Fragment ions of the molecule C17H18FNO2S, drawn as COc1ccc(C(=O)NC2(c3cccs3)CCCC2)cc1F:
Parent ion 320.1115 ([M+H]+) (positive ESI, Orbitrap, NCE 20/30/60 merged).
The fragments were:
151.057 / 100% = C9H11S+
97.010 / 62% = C5H5S+
170.061 / 36% = C8H9FNO2+
67.054 / 20% = C5H7+
153.034 / 7% = C8H6FO2+
127.055 / 5% = C7H8FO+
44.013 / 3% = CH2NO+
112.031 / 3%
